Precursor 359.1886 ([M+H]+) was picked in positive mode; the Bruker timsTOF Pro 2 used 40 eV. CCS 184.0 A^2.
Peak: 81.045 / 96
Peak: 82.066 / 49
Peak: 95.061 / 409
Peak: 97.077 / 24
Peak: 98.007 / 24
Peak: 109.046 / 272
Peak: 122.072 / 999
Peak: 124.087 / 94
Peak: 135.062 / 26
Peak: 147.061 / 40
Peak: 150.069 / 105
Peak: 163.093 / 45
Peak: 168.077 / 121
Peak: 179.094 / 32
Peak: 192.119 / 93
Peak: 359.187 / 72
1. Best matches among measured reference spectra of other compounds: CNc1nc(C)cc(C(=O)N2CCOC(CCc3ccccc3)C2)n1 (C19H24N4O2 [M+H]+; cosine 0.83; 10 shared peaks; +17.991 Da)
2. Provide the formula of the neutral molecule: C19H23FN4O2
3. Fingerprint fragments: 109.046 = fluorobenzyl
4. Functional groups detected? amide; alcohol; benzene ring; pyrrolidine; pyrimidine; aryl fluoride
5. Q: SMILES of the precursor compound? c1cc(CC2(CO)CCN(C(=O)c3cc(C)nc(NC)n3)C2)ccc1F
